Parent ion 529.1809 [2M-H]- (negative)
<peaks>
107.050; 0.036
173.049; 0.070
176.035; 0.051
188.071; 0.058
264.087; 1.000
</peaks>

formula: C13H15NO5
precursor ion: C26H29N2O10-
fragments: 264.087 C13H14NO5-, 188.071 C11H10NO2-, 173.049 C10H7NO2-
rdbe: 7
groups: carboxylic acid, amide, methoxy, benzene ring
smiles: COc1ccc(C(=O)NC2(C(=O)O)CC2)c(OC)c1
instrument: Bruker timsTOF Pro 2
collision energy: 20/40/60 eV combined
ccs: 224.3
